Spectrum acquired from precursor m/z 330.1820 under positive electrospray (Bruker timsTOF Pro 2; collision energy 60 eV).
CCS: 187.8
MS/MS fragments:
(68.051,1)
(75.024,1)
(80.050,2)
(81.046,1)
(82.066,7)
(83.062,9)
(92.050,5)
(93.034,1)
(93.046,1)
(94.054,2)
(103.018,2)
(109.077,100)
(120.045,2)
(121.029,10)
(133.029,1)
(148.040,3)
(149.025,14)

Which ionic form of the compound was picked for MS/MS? [M+H]+
What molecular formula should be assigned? C18H23N3O3
Identify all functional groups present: carboxylic acid; amide; benzene ring; pyrazole
Structure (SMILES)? Cc1nn(C(C)(C)C)cc1C(C)NC(=O)c1cccc(C(=O)O)c1
